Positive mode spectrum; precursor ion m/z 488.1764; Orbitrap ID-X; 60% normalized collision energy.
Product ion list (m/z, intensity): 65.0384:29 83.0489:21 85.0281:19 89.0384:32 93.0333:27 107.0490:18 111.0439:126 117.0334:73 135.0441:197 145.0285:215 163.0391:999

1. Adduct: [M+NH4]+
2. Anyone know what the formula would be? C21H26O12
3. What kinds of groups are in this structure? ester; phenol; alcohol; glycoside; benzene ring
4. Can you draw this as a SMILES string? O=C(C=Cc1ccc(O)c(O)c1)OC1C(O)C=CC(OC2OC(CO)C(O)C(O)C2O)C1O
